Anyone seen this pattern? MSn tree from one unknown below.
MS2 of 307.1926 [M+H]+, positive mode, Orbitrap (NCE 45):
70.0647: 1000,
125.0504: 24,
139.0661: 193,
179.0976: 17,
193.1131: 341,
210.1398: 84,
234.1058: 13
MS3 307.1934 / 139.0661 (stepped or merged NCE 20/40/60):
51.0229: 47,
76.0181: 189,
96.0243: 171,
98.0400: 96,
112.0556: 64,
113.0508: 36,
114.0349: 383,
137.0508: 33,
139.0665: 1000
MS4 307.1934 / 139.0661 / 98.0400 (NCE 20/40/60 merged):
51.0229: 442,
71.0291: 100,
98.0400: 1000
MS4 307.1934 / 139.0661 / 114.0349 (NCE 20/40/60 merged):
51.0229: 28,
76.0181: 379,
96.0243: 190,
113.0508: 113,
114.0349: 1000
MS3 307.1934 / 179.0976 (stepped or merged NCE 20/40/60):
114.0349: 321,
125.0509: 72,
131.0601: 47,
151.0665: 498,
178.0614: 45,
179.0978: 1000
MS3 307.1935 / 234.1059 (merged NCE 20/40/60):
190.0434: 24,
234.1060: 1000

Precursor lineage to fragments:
C16H24FN4O+, minus C9H16N2O gives C7H8FN2+, minus C2H3N gives C5H5FN+
C16H24FN4O+, minus C6H12N2O gives C10H12FN2+
formula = C16H23FN4O
smiles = O=C(NCC1CCCN(c2ccc(F)cn2)C1)C1CCCN1
